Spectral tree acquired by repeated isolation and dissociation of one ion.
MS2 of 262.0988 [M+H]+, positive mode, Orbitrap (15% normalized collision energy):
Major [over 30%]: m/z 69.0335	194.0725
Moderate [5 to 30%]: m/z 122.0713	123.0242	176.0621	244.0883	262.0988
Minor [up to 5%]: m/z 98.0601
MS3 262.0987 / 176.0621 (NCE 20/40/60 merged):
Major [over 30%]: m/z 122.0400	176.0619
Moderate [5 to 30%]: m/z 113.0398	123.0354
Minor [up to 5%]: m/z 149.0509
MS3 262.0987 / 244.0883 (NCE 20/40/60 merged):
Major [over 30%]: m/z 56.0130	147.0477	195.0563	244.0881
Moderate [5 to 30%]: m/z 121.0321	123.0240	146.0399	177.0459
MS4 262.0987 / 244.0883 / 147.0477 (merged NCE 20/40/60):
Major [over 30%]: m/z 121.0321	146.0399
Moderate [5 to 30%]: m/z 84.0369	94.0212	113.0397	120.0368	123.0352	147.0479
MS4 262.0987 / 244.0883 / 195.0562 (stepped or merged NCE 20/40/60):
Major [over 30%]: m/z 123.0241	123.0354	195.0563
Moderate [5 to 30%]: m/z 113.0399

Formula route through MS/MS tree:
C13H13FN3O2+, minus C4H6O2 gives C9H7FN3+
C13H13FN3O2+, minus H2O gives C13H11FN3O+, minus CH4FN gives C12H7N2O+
Formula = C13H12FN3O2
Name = N-{[5-(4-fluorophenyl)-1,2,4-oxadiazol-3-yl]methyl}cyclopropanecarboxamide
Smiles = C1CC1C(=O)NCc1noc(-c2ccc(F)cc2)n1
